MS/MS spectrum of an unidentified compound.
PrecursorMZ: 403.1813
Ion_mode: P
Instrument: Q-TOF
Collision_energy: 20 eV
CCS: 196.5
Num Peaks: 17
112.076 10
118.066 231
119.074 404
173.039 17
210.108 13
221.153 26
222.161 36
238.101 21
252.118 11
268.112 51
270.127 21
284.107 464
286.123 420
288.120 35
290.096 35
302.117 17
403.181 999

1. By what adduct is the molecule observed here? [M+H]+
2. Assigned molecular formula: C20H26N4O3S
3. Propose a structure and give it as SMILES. CCN(C(=O)Cn1nc(C)c(S(=O)(=O)N2CCc3ccccc32)c1C)C1CC1
